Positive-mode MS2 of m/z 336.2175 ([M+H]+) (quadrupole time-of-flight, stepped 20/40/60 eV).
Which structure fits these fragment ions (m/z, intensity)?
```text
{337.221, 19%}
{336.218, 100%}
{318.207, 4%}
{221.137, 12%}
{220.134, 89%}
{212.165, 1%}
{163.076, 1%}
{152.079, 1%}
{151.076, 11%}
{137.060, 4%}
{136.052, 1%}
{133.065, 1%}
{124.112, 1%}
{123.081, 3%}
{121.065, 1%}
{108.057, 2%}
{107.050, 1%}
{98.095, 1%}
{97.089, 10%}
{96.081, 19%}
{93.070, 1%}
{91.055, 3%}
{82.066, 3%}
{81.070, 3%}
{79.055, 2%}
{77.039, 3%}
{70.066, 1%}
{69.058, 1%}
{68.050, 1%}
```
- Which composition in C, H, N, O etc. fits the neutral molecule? C19H29NO4
- Structural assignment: COc1cccc(OCCN2CCCC2C2COCCC2(C)O)c1
